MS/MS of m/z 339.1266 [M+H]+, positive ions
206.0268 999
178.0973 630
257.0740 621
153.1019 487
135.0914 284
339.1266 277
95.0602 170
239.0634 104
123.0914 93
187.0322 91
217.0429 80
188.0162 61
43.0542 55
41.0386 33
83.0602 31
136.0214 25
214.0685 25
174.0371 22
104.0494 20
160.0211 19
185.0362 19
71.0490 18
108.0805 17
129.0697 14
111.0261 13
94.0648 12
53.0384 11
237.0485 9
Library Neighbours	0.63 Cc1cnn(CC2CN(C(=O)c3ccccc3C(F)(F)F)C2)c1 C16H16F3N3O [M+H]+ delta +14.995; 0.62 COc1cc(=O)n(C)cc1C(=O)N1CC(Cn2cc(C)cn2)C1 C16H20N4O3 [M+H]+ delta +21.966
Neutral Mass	338.1201
Formula	C18H18N4OS
Fragments	257.0740 C14H13N2OS+; 239.0634 C14H11N2S+; 178.0973 C9H12N3O+; 135.0914 C8H11N2+; 95.0602 C5H7N2+
Smiles	Cc1cnn(CC2CN(C(=O)c3csc(-c4ccccc4)n3)C2)c1
Instrument	Orbitrap ID-X
Collision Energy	NCE 45%
